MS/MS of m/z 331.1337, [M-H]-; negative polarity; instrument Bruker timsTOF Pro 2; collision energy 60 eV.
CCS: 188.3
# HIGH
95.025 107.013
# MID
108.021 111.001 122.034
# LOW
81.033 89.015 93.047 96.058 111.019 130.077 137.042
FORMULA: C17H21ClN4O
SMILES: Cn1cc(NC(=O)N2CCC(C)(c3ccc(Cl)cc3)CC2)cn1
